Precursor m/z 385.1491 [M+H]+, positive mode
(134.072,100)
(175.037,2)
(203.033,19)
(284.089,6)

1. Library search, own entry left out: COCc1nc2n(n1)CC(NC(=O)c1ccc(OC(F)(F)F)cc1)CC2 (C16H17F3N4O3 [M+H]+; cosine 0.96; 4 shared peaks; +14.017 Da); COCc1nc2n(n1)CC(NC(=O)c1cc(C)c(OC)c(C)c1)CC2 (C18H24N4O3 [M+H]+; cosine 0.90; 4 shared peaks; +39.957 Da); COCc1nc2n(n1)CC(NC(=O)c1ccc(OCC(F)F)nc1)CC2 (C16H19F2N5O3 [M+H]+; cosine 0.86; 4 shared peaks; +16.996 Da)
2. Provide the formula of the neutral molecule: C17H19F3N4O3
3. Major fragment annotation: 203.033 C9H6F3O2+
4. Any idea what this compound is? N-[2-(methoxymethyl)-5H,6H,7H,8H-[1,2,4]triazolo[1,5-a]pyridin-6-yl]-3-(2,2,2-trifluoroethoxy)benzamide
5. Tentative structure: c12nc(COC)nn1CC(NC(=O)c1cccc(OCC(F)(F)F)c1)CC2
6. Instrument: Bruker timsTOF Pro 2
7. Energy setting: 40 eV
8. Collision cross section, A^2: 193.4
